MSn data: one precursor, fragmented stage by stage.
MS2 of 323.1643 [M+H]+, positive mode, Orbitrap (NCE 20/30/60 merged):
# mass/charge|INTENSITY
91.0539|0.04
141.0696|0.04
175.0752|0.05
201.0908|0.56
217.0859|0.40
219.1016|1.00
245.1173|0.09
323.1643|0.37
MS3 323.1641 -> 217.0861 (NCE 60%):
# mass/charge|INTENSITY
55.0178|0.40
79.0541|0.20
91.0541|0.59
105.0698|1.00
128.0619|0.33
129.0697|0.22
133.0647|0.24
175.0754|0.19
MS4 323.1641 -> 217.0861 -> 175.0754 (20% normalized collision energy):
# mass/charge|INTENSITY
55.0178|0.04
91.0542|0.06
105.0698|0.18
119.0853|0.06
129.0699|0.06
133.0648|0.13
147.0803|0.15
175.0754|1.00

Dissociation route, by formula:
C21H23O3+ -(C8H10)-> C13H13O3+ -(C2H2O)-> C11H11O2+
{"formula": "C21H22O3", "smiles": "C(CC1C2=C(CCCC2=O)OC2=C1C(=O)CCC2)c1ccccc1", "name": "9-(2-Phenylethyl)-3,4,5,6,7,9-hexahydro-1H-xanthene-1,8(2H)-dione"}
